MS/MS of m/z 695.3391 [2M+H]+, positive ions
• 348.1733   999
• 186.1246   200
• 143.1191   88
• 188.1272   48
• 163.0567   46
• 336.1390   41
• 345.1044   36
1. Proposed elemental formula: C18H22FN3O3
2. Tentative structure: CCN1CCCN(C(=O)NC(C)c2cc3cccc(F)c3o2)CC1=O
3. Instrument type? Bruker timsTOF Pro 2
4. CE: 20 eV
5. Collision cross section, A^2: 242.3
